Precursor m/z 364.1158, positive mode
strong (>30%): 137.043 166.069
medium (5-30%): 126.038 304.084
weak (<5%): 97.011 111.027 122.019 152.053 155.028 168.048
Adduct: [M+H]+
Neutral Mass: 363.1075
Formula: C17H21N3O2S2
Groups: amide, urea, thioether, benzene ring, thiophene
Smiles: CSc1ccc(CN(C)C(=O)CC(NC(N)=O)c2cccs2)cc1
Name: 3-(carbamoylamino)-N-methyl-N-{[4-(methylsulfanyl)phenyl]methyl}-3-(thiophen-2-yl)propanamide
Instrument: Bruker timsTOF Pro 2
Collision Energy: 20 eV
Ccs: 264.8
